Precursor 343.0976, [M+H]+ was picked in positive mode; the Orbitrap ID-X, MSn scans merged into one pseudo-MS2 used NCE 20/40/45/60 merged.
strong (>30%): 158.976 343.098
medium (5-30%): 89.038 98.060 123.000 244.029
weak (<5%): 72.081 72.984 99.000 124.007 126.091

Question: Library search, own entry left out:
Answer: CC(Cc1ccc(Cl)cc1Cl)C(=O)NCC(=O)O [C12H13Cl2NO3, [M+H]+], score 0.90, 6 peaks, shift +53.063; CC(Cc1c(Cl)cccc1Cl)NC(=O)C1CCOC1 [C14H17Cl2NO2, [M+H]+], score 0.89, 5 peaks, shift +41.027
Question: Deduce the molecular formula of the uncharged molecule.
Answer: C16H20Cl2N2O2
Question: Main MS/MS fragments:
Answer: 158.976 C7H5Cl2+, 123.000 C7H4Cl+, 89.038 C7H5+
Question: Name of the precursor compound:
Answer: 4-[(2,4-dichlorophenyl)methyl]-2-(pyrrolidine-1-carbonyl)morpholine
Question: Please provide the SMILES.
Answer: c1cc(Cl)cc(Cl)c1CN1CCOC(C(=O)N2CCCC2)C1
